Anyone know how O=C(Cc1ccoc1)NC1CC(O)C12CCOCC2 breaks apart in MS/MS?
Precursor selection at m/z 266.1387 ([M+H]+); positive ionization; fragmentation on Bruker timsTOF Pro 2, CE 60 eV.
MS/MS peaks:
above 30% of base peak: 77.039 [C6H5+], 81.034 [C5H5O+], 91.055 [C7H7+]
5-30%: 79.055 [C6H7+], 93.070 [C7H9+], 94.066 [C6H8N+], 96.082 [C6H10N+], 103.054 [C8H7+], 105.070 [C8H9+], 106.066 [C7H8N+], 107.073 [C7H9N+], 122.097 [C8H12N+]
